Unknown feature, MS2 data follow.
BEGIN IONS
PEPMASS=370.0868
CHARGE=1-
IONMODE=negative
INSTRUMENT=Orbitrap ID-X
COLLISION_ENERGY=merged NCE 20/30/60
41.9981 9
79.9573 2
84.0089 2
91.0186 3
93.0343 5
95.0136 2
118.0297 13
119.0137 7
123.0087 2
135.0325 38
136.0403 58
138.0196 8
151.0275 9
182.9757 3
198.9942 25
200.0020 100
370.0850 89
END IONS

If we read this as [M-H]-, the neutral should be 370.0868 + 1.0073 = 371.0941 Da.
How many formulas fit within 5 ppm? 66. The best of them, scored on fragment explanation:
C18H17N3O4S +0.3 ppm, 100%
C13H20F3N3O2S2 -2.2 ppm, 99%
C15H18FN3O5S -2.8 ppm, 100%
Rather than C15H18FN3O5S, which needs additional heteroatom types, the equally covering C18H17N3O4S is selected (+0.3 ppm, RDBE 12).
What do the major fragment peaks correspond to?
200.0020 C7H6NO4S-, loss of C11H10N2
198.9942 C7H5NO4S-, loss of C11H11N2
136.0403 C7H6NO2-, loss of C11H10N2O2S
135.0325 C7H5NO2-, loss of C11H11N2O2S
119.0137 C7H3O2-, loss of C11H13N3O2S
118.0297 C7H4NO-, loss of C11H12N2O3S
93.0343 C6H5O-, loss of C12H11N3O3S
91.0186 C6H3O-, loss of C12H13N3O3S
41.9981 CNO-, loss of C17H16N2O3S; cyanate
Observed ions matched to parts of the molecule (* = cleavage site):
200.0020 *S(=O)(=O)c1ccc(O)c(C(N)=O)c1
198.9942 *S(=O)(=O)c1ccc(O)c(C(N)=O)c1
136.0403 *c1ccc(O)c(C(N)=O)c1
135.0325 *c1ccc(O)c(C(N)=O)c1
Here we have CD73-IN-1, C18H17N3O4S, whose SMILES is NC(=O)c1cc(S(=O)(=O)Nc2ccc3cc(C4CC4)[nH]c3c2)ccc1O.
